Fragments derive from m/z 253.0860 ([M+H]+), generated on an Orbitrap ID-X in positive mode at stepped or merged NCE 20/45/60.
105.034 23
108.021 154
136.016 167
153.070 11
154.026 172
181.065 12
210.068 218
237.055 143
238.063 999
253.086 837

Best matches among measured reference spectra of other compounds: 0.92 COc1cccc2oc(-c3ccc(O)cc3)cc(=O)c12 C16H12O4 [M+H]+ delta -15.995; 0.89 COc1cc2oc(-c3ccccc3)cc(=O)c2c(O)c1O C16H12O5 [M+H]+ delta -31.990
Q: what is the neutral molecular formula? C16H12O3
What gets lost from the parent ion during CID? CH3 (a methyl radical) to 238.063
Chemotaxonomic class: O-methylated flavonoids
Title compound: 5-Methoxyflavone
Write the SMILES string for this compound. COc1cccc2oc(-c3ccccc3)cc(=O)c12
